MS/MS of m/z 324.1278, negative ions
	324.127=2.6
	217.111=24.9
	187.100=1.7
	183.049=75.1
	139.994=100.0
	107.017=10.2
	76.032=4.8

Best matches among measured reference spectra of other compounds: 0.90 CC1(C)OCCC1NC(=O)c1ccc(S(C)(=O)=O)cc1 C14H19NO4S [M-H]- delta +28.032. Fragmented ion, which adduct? [M-H]-. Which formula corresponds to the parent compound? C16H23NO4S. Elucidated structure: CC(C)S(=O)(=O)c1ccc(C(=O)NC2COCC2(C)C)cc1. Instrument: Bruker timsTOF Pro 2. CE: 40 eV. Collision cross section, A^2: 182.8.
